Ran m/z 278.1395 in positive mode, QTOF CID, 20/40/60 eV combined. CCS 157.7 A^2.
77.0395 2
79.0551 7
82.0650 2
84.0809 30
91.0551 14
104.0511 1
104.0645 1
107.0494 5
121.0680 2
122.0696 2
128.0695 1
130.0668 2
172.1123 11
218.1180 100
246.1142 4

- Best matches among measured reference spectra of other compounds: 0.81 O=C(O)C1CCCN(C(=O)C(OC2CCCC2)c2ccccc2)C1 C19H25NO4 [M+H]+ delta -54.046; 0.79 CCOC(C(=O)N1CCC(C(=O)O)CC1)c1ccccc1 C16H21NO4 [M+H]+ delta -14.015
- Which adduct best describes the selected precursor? [M+H]+
- Formula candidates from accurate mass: C15H19NO4 (+2.9 ppm), C13H21F2NOS (+3.7 ppm), C9H20N5O3P (+6.7 ppm), C16H20FNS (+7.8 ppm), C12H23NO4S (-9.2 ppm); 16 CHNOPSFCl formulas within 10 ppm
- Empirical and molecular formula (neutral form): C15H19NO4
- What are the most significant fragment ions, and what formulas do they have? 218.1180 C13H16NO2+, 172.1123 C12H14N+, 91.0551 C7H7+, 84.0809 C5H10N+, 79.0551 C6H7+
- Which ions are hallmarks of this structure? 91.0551 = benzyl/tropylium, 84.0809 = tetrahydropyridinium (piperidine type), 77.0395 = phenyl
- Identified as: 1-(2-methoxy-2-phenylacetyl)piperidine-2-carboxylic acid
- Putative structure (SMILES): COC(C(=O)N1CCCCC1C(=O)O)c1ccccc1
